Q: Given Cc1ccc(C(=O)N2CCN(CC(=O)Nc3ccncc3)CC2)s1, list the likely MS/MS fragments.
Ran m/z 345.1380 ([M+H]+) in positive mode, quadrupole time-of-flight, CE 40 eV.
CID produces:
tall (> 30 %): 125.006. medium (5–30 %): 168.048 / 223.090.
Collision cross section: 181.4
